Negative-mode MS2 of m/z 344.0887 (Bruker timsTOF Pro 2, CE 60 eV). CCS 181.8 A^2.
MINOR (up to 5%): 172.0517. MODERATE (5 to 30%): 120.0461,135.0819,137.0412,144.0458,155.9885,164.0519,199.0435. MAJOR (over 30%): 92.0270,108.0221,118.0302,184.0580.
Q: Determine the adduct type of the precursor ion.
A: [M-H]-
Q: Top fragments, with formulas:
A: 199.0435 C9H11O3S-, 135.0819 C9H11O-
Q: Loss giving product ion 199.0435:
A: C5H5F2N3
Q: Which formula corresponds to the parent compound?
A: C14H17F2N3O3S
Q: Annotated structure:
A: O=S(=O)(Nc1cnn(CC(F)F)c1)c1ccc(OC(C)C)cc1
